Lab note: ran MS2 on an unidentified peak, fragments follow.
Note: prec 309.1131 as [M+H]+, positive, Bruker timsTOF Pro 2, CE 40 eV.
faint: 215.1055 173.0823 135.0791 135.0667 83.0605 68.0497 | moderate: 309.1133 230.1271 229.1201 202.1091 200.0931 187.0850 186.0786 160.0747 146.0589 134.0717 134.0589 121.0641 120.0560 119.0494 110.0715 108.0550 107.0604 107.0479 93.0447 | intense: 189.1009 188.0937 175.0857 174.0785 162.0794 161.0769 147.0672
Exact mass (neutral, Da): 308.1055
Q: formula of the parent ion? C12H17N6O2S+
What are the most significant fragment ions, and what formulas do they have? 188.0937 C9H10N5+, 174.0785 C8H8N5+, 147.0672 C7H7N4+
Q: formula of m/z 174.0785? C8H8N5+
What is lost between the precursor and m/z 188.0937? C3H7NO2S
What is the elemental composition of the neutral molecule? C12H16N6O2S
Unsaturation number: 8
Which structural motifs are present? aniline nitrogen; sulfonamide; piperazine; pyrazole
What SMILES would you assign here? CS(=O)(=O)N1CCN(c2cncc(-n3cccn3)n2)CC1
